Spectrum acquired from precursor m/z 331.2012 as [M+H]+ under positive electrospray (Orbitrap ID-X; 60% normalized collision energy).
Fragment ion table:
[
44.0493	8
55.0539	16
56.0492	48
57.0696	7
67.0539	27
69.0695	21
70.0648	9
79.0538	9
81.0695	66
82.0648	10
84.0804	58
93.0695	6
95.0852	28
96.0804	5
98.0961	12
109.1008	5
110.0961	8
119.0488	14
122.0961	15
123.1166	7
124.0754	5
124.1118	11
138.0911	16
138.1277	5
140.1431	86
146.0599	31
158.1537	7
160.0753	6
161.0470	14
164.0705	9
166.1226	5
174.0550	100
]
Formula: C19H26N2O3
Smiles: C1CC(CC(C)(C)O)CCN1C(=O)c1cc2cc(OC)ccc2[nH]1
